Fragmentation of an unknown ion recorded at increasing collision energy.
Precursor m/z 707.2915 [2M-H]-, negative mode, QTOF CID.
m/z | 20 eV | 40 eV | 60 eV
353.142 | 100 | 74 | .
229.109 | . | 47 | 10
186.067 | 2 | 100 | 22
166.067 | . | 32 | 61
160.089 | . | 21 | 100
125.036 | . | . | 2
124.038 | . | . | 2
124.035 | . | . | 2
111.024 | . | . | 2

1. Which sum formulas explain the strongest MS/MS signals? 353.142 C19H18FN4O2-, 229.109 C12H13N4O-, 186.067 C10H8N3O-, 166.067 C9H9FNO-
2. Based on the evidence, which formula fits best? C19H19FN4O2
3. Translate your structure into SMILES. Cc1cccc2[nH]c(CNC(=O)N3CCOc4cc(F)ccc4C3)nc12
4. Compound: 8-fluoro-N-[(4-methyl-1H-1,3-benzodiazol-2-yl)methyl]-2,3,4,5-tetrahydro-1,4-benzoxazepine-4-carboxamide
